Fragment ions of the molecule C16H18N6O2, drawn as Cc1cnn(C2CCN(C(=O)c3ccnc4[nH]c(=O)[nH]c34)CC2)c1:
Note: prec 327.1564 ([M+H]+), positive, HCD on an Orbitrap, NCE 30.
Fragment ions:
peak_mz = { 327.157,245.104,203.056,191.056,180.041,174.066,166.134,162.030,148.050,84.081,83.060,67.054,56.049 };
intensity = { 0.22,0.45,0.06,0.33,0.23,0.02,0.44,0.25,0.04,1.00,0.15,0.04,0.02 };
